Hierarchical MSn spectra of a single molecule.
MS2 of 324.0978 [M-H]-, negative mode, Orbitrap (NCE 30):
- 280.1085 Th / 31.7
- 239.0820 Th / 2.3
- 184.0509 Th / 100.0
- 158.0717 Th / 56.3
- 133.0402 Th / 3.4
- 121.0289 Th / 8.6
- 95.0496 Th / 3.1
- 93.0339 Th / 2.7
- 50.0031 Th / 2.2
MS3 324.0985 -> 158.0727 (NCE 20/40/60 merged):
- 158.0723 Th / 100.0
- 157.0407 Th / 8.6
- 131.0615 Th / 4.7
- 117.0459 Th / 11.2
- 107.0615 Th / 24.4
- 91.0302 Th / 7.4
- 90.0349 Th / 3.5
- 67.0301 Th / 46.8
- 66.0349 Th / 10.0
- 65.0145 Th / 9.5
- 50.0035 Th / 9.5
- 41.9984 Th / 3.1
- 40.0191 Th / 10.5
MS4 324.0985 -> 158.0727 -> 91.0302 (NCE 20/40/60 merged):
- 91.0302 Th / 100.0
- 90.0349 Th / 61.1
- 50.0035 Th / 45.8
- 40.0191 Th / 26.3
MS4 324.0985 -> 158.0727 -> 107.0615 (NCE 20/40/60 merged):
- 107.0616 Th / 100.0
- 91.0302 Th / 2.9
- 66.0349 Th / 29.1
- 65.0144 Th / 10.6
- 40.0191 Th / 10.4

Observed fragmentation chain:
C17H14N3O4- -(C8H6O4)-> C9H8N3- -(C3HN)-> C6H7N2-
From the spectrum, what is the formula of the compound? C17H15N3O4
Predicted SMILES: Cc1ccc(CC(=O)Nc2cccc(-n3ccc(C(=O)O)n3)c2)o1
